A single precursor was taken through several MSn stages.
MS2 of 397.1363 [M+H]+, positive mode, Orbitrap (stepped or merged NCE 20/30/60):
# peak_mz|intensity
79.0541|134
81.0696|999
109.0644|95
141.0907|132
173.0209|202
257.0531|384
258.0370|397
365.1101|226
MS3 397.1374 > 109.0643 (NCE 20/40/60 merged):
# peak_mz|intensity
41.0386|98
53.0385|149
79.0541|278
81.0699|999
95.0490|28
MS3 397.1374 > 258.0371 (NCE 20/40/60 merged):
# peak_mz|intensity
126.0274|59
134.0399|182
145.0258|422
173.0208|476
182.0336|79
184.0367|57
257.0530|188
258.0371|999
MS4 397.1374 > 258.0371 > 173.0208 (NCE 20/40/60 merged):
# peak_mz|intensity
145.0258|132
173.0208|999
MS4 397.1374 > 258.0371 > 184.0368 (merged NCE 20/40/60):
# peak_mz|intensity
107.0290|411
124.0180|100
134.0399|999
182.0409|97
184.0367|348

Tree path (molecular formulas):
C19H20F3N2O4+ -(C12H11F3N2O3)-> C7H9O+
Give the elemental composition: C19H19F3N2O4. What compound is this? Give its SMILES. COC(=O)C1CCC(NC(=O)c2cc(-c3ccccc3C(F)(F)F)on2)CC1.
